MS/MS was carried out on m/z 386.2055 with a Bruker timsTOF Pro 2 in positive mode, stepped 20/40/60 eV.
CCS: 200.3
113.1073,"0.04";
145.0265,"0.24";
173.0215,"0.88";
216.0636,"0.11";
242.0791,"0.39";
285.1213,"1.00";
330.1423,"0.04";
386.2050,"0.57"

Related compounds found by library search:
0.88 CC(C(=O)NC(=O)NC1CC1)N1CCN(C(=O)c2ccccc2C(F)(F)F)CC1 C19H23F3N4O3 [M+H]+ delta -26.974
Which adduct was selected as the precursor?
[M+H]+
Monoisotopic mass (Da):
385.1977
What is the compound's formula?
C19H26F3N3O2
Assign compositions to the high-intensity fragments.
330.1423 C15H19F3N3O2+, 285.1213 C14H16F3N2O+, 242.0791 C12H11F3NO+, 216.0636 C10H9F3NO+, 173.0215 C8H4F3O+, 145.0265 C7H4F3+, 113.1073 C6H13N2+
Proposed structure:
CC(C(=O)NC(C)(C)C)N1CCN(C(=O)c2cccc(C(F)(F)F)c2)CC1
